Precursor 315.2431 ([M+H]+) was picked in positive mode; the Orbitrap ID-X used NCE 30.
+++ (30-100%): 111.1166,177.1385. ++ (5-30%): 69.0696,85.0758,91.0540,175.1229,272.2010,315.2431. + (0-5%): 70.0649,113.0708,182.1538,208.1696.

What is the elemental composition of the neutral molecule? C20H30N2O. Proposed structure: C1CN(C(=O)C2CCC(CC)CC2)CCN1Cc1ccccc1.
